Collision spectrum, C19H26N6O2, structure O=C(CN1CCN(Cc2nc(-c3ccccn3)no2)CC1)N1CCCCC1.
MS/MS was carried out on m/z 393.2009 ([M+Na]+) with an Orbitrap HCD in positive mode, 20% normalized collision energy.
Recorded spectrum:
(393.2009,999)|(224.1755,100)|(179.0449,21)
